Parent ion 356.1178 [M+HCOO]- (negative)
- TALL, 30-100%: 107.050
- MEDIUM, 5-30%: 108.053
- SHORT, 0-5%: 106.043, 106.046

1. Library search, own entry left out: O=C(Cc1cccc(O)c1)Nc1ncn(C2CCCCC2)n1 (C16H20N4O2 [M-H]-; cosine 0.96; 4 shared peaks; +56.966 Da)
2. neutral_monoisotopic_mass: 311.1191
3. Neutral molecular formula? C15H21NO4S
4. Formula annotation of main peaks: 107.050 C7H7O-
5. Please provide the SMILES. Cc1cccc(OCCNC(=O)CC2CCS(=O)(=O)C2)c1
6. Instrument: Bruker timsTOF Pro 2
7. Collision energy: 60 eV
8. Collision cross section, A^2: 185.0
